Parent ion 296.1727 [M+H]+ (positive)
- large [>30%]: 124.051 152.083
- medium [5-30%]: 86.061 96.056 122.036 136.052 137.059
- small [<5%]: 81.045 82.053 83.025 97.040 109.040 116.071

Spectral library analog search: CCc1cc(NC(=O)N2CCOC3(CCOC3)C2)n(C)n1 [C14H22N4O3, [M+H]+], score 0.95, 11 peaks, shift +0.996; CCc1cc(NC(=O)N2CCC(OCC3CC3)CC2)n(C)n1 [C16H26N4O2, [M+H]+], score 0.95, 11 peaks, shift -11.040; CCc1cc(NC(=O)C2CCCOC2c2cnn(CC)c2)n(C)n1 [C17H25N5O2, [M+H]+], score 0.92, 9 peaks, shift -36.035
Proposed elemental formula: C13H21N5O3
Peak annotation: 152.083 C7H10N3O+, 136.052 C6H6N3O+, 124.051 C5H6N3O+, 122.036 C5H4N3O+, 96.056 C4H6N3+, 86.061 C4H8NO+, 83.025 C3H3N2O+, 81.045 C4H5N2+
Putative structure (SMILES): CCc1cc(NC(=O)N2CCOC(C(=O)NC)C2)n(C)n1
MS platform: Bruker timsTOF Pro 2
CE: 60 eV
CCS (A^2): 168.8
